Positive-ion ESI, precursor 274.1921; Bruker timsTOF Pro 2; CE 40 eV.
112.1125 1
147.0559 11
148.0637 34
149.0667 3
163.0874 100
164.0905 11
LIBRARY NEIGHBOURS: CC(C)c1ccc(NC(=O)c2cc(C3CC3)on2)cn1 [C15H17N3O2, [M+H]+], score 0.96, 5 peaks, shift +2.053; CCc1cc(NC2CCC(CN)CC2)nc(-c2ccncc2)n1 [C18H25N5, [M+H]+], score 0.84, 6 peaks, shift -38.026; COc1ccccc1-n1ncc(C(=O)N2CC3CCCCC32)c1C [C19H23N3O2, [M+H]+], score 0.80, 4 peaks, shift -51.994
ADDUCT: [M+H]+
FORMULA: C16H23N3O
FRAGMENTS: 163.0874 C9H11N2O+; 148.0637 C8H8N2O+; 147.0559 C8H7N2O+
RDBE: 7
SMILES: CC(C)c1ccc(NC(=O)N2CC(C3CCC3)C2)cn1
